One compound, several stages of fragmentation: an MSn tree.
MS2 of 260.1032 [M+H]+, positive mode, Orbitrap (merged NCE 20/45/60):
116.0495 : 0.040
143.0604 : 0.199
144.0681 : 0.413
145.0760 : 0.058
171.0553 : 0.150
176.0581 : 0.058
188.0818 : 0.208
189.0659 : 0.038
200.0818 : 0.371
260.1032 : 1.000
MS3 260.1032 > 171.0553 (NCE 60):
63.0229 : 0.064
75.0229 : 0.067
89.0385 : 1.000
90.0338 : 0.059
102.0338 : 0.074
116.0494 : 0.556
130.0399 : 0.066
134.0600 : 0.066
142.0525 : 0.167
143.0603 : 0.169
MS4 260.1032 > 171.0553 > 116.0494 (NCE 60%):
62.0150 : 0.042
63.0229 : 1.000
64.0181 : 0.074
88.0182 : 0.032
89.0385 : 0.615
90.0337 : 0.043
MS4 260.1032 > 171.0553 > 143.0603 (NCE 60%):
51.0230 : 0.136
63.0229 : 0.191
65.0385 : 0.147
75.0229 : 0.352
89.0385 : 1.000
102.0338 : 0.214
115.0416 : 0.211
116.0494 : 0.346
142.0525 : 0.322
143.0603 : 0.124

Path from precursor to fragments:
C13H14N3O3+ -(C3H7NO2)-> C10H7N2O+ -(C2HNO)-> C8H6N+
C13H14N3O3+ -(C3H7NO2)-> C10H7N2O+ -(CO)-> C9H7N2+
What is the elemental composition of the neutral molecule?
C13H13N3O3
Which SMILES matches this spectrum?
O=C(O)CCNC(=O)c1cccc(-n2ccnc2)c1
